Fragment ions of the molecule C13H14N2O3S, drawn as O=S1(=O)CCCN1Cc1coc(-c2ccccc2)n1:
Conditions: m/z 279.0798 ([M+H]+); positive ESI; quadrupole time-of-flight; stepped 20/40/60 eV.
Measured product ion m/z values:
Strong (above 30% of base peak): 103.0545 / 158.0609. Medium (5-30%): 130.0655 / 77.0386 / 279.0797.
